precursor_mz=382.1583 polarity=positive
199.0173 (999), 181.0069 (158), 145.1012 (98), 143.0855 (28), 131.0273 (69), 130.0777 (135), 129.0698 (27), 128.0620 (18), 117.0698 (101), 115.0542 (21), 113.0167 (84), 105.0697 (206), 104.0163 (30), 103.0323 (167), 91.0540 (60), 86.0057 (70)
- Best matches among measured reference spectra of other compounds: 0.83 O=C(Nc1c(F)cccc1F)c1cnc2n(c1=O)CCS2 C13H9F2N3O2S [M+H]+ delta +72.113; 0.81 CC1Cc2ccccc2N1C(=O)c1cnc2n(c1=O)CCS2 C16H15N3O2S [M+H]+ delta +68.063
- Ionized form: [M+H]+
- Which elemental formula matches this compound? C21H23N3O2S
- Exercise: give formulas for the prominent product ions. 181.0069 C7H5N2O2S+; 145.1012 C11H13+; 130.0777 C10H10+; 117.0698 C9H9+; 113.0167 C4H5N2S+; 105.0697 C8H9+; 91.0540 C7H7+
- Can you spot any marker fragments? 91.0540 = benzyl/tropylium
- Hydrogen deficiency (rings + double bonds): 12
- Notes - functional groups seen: amide; thioether; benzene ring; pyrimidine
- Which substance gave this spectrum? N-cyclopropyl-N-[3-(2-methylphenyl)cyclobutyl]-5-oxo-2H,3H,5H-[1,3]thiazolo[3,2-a]pyrimidine-6-carboxamide
- Molecular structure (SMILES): S1CCn2c1ncc(C(=O)N(C1CC1)C1CC(c3ccccc3C)C1)c2=O
- Instrument: Orbitrap ID-X
- Energy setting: NCE 60
